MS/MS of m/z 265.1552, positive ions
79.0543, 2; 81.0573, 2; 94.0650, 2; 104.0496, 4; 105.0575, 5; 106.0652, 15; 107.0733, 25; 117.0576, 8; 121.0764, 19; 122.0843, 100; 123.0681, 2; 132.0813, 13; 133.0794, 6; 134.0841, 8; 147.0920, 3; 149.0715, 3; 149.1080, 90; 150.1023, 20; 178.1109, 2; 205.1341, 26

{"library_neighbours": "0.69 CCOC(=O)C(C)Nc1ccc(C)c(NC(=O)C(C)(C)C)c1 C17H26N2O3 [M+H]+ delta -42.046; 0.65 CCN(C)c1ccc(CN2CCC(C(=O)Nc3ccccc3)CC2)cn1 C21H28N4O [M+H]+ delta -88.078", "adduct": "[M+H]+", "formula": "C14H20N2O3", "rdbe": "6", "groups": "ester, amide, methoxy, aniline nitrogen, benzene ring", "smiles": "c1(NC(C)C(=O)OC)cccc(NC(=O)CC)c1C", "instrument": "Bruker timsTOF Pro 2", "collision_energy": "40 eV", "ccs": "163.4"}
